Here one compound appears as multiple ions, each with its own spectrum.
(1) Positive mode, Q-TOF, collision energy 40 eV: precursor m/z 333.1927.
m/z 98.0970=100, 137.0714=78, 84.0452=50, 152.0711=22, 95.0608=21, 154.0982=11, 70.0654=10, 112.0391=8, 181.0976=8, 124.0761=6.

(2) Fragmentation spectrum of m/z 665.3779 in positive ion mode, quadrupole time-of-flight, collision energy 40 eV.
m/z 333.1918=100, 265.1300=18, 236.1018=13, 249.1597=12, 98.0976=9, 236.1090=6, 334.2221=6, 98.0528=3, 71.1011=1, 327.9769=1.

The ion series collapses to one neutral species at 332.1854 from 333.1927 as [M+H]+; 332.1853 from 665.3779 as [2M+H]+.
Formula: C17H24N4O3
Fragments: from the [2M+H]+ precursor, 333.1918 C17H25N4O3+; 265.1300 C12H17N4O3+; 249.1597 C14H21N2O2+; 236.1018 C11H14N3O3+; 98.0976 C6H12N+
Name: 1-cyclopentyl-N-[1-(5-methyl-1,2,4-oxadiazol-3-yl)cyclobutyl]-5-oxopyrrolidine-3-carboxamide
Smiles: Cc1nc(C2(NC(=O)C3CC(=O)N(C4CCCC4)C3)CCC2)no1
